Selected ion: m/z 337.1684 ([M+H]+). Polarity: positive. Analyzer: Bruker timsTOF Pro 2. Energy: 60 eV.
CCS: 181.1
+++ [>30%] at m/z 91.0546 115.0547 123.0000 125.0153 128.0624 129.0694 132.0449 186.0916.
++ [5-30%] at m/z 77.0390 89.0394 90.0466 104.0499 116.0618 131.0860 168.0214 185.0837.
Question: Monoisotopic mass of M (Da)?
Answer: 336.1605
Question: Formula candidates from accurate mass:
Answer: C18H25ClN2O2 (+2.0 ppm), C17H25N2O3P (+2.5 ppm), C8H23ClF2N8O2 (+3.2 ppm), C12H20N10S (+5.4 ppm), C11H24N6O4S (+9.4 ppm); 44 CHNOPSFCl formulas within 10 ppm
Question: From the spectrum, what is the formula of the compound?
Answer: C18H25ClN2O2
Question: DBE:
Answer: 7
Question: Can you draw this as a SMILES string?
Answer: C=C(C)CN(C)C(=O)c1cc(CNC(=O)C(C)(C)C)ccc1Cl
